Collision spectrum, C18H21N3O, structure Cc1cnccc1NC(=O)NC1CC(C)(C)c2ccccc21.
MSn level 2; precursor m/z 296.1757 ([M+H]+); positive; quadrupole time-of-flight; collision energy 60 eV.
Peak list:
Product m/z,Relative intensity
80.050,0.02
91.055,0.05
92.050,0.08
93.045,0.06
94.053,0.02
105.070,0.03
107.061,0.02
108.069,0.11
109.077,1.00
115.055,0.03
117.071,0.06
129.070,0.02
130.078,0.02
135.056,0.09
145.102,0.03
CCS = 173.6
